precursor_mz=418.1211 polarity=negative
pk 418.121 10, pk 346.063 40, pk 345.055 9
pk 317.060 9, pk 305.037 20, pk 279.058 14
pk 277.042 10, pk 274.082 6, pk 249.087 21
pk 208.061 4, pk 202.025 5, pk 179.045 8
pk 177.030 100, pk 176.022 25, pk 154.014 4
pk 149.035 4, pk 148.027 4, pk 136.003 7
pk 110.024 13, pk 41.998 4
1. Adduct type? [M-H]-
2. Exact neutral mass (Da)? 419.1293
3. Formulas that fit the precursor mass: C16H24ClFN5O3P (-1.3 ppm), C17H24Cl2FN5O2 (-1.7 ppm), C20H22ClF4NO2 (+2.0 ppm), C20H19F2N3O5 (-2.1 ppm); 95 CHNOPSFCl formulas within 5 ppm
4. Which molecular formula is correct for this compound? C20H19F2N3O5
5. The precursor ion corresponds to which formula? C20H18F2N3O5-
6. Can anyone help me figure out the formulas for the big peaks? 249.087 C12H13N2O4-, 179.045 C8H7N2O3-, 177.030 C8H5N2O3-, 176.022 C8H4N2O3-, 110.024 C5H4NO2-
7. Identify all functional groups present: amide, lactam, benzene ring, pyridine, aryl fluoride
8. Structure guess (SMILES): CC1CCOC2Cn3cc(C(=O)NCc4ccc(F)cc4F)c(=O)c(O)c3C(=O)N12
9. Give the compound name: Dolutegravir
10. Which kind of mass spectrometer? Orbitrap ID-X
11. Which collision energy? NCE 45%
